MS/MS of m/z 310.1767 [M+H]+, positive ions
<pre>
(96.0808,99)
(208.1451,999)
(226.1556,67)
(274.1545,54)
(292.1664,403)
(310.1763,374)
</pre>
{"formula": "C15H23N3O4", "smiles": "CC(C)c1noc(CC2(O)CCCN(C(=O)C3(O)CC3)C2)n1", "instrument": "Bruker timsTOF Pro 2", "collision_energy": "20 eV", "ccs": "168.4"}
